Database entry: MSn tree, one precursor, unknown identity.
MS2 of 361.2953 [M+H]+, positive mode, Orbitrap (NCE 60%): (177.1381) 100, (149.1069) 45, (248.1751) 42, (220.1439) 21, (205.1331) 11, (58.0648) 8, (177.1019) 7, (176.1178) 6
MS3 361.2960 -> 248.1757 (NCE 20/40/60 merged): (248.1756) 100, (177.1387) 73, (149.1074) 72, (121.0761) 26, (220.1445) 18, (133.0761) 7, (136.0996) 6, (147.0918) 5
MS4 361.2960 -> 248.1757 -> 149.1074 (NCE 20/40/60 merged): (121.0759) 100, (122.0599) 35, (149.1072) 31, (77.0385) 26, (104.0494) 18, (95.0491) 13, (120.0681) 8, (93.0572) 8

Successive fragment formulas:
C21H37N4O+ -(C7H15N)-> C14H22N3O+ -(C5H9NO)-> C9H13N2+
formula: C21H36N4O
smiles: N(CC)(CC)c1cc(CCC(=O)NCCN(C)C2CCCCC2)ccn1
name: N-{2-[cyclohexyl(methyl)amino]ethyl}-3-[2-(diethylamino)pyridin-4-yl]propanamide
